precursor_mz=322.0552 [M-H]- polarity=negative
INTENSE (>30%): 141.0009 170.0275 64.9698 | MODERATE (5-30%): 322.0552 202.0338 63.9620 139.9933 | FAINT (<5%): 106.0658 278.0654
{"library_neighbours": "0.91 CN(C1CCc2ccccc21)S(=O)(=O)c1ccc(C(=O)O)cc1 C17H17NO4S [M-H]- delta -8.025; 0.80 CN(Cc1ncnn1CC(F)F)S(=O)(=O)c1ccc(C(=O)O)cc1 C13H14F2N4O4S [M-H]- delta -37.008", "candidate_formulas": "C13H16F3NOS2 (-0.2 ppm), C15H14FNO4S (-0.9 ppm), C8H18ClNO10 (+1.7 ppm), C16H7F2N5O (+1.9 ppm), C18H13NO3S (+2.7 ppm); 37 CHNOPSFCl formulas within 5 ppm", "formula": "C15H14FNO4S", "fragments": "202.0338 C8H9FNO2S-, 170.0275 C7H8NO2S-, 141.0009 C6H5O2S-, 139.9933 C6H4O2S-, 64.9698 HO2S-, 63.9620 O2S-", "smiles": "CN(Cc1ccc(F)cc1)S(=O)(=O)c1ccc(C(=O)O)cc1", "instrument": "Orbitrap ID-X", "collision_energy": "NCE 20/30/60 merged"}
